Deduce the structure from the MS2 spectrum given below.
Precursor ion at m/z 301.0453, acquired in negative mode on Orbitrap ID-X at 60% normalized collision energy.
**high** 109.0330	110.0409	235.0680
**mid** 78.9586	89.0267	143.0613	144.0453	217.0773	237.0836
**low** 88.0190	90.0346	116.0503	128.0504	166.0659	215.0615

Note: [M-H]- assumed; M = 301.0453 + 1.0073 = 302.0526 Da.
Candidates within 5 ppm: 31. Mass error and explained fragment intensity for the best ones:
C15H11FN2O2S +0.2 ppm, 98%
C8H19N2O4PS2 +0.6 ppm, 95%
C7H15FN4O4S2 +2.3 ppm, 96%
C12H12F2N2O3S -3.6 ppm, 97%
C8H14ClF2N4O2P +4.9 ppm, 91%
Most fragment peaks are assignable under C15H11FN2O2S, so it is kept (+0.2 ppm, RDBE 11).
Fragment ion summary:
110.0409 C6H5FN-, loss of C9H5NO2S
90.0346 C6H4N-, loss of C9H6FNO2S
89.0267 C6H3N-, loss of C9H7FNO2S
Here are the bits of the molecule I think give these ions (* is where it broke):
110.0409 *Nc1cccc(F)c1
90.0346 *Nc1cccc(*)c1
89.0267 *Nc1cccc(*)c1
In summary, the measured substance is O=S(=O)(Nc1cccc(F)c1)c1ccc2ncccc2c1, of composition C15H11FN2O2S.
